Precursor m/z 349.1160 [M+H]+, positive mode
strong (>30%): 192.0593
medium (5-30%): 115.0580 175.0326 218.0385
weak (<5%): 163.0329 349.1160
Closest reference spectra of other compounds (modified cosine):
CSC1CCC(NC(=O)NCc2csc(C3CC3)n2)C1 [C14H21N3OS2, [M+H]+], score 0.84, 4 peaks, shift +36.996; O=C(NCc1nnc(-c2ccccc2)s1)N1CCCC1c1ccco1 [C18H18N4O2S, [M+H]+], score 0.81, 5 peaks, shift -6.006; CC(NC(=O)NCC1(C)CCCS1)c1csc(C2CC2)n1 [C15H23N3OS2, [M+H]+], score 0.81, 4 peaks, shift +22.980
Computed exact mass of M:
348.1079
Composition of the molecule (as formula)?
C16H20N4OS2
Give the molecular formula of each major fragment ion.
218.0385 C10H8N3OS+; 192.0593 C9H10N3S+; 115.0580 C6H11S+
What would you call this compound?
3-[(2-methylthiolan-2-yl)methyl]-1-[(5-phenyl-1,3,4-thiadiazol-2-yl)methyl]urea
Output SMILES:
c1ccc(-c2nnc(CNC(=O)NCC3(C)CCCS3)s2)cc1
Instrument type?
Bruker timsTOF Pro 2
Which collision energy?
20 eV
CCS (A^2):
186.7
